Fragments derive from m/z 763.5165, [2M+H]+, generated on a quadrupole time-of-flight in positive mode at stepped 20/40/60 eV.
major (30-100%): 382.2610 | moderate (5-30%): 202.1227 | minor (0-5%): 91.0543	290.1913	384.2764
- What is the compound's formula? C22H31N5O
- Diagnostic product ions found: 91.0543 = benzyl/tropylium
- Candidate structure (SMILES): C1CN(Cc2ccccc2)CCC1C(=O)NC1CCc2nnc(C(C)C)n2C1
- Identified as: 1-benzyl-N-[3-(propan-2-yl)-5H,6H,7H,8H-[1,2,4]triazolo[4,3-a]pyridin-6-yl]piperidine-4-carboxamide
